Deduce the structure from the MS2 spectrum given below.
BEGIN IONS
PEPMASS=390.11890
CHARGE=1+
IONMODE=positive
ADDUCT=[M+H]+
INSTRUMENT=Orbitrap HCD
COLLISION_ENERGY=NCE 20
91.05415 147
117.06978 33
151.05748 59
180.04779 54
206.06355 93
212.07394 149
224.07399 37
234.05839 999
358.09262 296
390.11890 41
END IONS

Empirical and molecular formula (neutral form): C20H23NO3S2. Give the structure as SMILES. COC(=O)c1c(NC(=O)C(C)SCc2ccccc2)sc2c1CCCC2.
